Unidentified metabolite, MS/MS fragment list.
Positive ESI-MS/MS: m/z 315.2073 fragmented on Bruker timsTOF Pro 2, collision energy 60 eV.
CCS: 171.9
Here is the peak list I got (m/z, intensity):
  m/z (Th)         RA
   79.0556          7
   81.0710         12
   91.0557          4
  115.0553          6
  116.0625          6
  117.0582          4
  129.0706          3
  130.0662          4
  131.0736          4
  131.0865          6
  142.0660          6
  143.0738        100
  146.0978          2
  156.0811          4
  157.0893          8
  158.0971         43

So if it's [M+H]+, the molecule itself is 315.2073 - 1.0073 = 314.2000 Da.
Only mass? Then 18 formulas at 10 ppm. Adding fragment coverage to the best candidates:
C19H26N2O2 +1.9 ppm, 100%
C12H23FN8O +6.8 ppm, 70%
C14H24F2N6 -9.6 ppm, 70%
Fragment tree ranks C19H26N2O2 first (+1.9 ppm, RDBE 8).
Fragment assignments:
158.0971 C11H12N+, loss of C8H15NO2
157.0893 C11H11N+, loss of C8H16NO2
143.0738 C10H9N+, loss of C9H18NO2
142.0660 C10H8N+, loss of C9H19NO2
115.0553 C9H7+, loss of C10H20N2O2
81.0710 C6H9+, loss of C13H18N2O2
79.0556 C6H7+, loss of C13H20N2O2
The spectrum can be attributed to 1-methoxy-N-[2-(7-methyl-1H-indol-3-yl)ethyl]cyclohexane-1-carboxamide, C19H26N2O2, COC1(C(=O)NCCc2c[nH]c3c(C)cccc23)CCCCC1.
